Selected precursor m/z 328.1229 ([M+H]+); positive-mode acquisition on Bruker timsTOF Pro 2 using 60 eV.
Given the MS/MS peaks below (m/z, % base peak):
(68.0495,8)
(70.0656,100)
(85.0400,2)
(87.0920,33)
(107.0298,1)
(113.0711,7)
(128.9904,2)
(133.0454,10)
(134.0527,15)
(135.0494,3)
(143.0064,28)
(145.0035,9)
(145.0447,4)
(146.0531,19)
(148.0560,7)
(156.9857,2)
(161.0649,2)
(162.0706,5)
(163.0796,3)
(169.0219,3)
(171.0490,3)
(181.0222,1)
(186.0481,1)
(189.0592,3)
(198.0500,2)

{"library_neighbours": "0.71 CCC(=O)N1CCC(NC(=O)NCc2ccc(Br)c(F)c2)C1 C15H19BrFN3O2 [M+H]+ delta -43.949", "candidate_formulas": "C15H19ClFN3O2 (+2.0 ppm), C13H18FN5O2S (-2.8 ppm), C14H24Cl2FNO2 (-3.6 ppm), C16H14FN5O2 (+7.6 ppm); 48 CHNOPSFCl formulas within 10 ppm", "formula": "C15H19ClFN3O2", "fragments": "143.0064 C7H5ClF+, 87.0920 C4H11N2+, 70.0656 C4H8N+", "rdbe": "7", "smiles": "c1(C2OCCC2NC(=O)NC2CCNC2)ccc(Cl)c(F)c1"}
